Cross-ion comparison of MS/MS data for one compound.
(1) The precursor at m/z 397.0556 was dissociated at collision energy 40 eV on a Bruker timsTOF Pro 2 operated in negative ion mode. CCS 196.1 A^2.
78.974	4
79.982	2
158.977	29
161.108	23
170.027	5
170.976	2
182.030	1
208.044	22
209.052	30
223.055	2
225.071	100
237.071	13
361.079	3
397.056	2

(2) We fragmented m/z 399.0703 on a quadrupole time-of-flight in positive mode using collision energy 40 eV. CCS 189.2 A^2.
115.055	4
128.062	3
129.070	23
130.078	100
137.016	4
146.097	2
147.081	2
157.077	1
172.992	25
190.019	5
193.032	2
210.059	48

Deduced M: 398.0629 from 397.0556 as [M-H]-; 398.0630 from 399.0703 as [M+H]+.
- Write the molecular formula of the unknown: C18H20Cl2N2O2S
- Which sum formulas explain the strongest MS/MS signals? from the [M+H]+ precursor, 210.059 C10H12NO2S+, 190.019 C8H10Cl2N+, 172.992 C8H7Cl2+, 130.078 C10H10+, 129.070 C10H9+
- Annotated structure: NS(=O)(=O)c1ccc2c(c1)C(NCCc1cc(Cl)cc(Cl)c1)CCC2
